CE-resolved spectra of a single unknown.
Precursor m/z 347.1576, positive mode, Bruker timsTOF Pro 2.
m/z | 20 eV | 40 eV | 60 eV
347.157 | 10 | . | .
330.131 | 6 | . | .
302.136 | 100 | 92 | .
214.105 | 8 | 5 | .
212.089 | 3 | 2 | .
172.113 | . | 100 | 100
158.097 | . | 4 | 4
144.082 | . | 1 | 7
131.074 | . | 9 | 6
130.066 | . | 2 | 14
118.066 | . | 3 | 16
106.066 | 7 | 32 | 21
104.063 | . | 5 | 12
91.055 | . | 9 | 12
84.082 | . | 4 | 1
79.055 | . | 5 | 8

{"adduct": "[M+H]+", "formula": "C19H20F2N2O2", "smiles": "NC(C(=O)N1CCC(Oc2ccc(F)cc2F)CC1)c1ccccc1"}
